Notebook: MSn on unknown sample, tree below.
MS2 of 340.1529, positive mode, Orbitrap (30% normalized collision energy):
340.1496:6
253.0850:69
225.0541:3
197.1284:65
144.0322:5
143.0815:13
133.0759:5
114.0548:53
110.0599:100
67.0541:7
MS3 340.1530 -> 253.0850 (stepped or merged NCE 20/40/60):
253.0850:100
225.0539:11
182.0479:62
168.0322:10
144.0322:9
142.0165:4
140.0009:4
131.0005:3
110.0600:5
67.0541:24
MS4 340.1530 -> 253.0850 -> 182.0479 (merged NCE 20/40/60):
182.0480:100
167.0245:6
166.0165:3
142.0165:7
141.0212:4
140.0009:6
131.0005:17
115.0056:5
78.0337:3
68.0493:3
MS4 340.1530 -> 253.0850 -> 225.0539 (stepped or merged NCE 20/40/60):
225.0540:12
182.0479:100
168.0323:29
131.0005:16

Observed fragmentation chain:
C15H23ClN5O2+ -(C4H9NO)-> C11H14ClN4O+ -(C3H5NO)-> C8H9ClN3+
C15H23ClN5O2+ -(C4H9NO)-> C11H14ClN4O+ -(C2H4)-> C9H10ClN4O+
1. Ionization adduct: [M+H]+
2. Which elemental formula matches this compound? C15H22ClN5O2
3. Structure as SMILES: CN(c1ncc(Cl)cn1)C1CCN(C(=O)N2CCOCC2)CC1
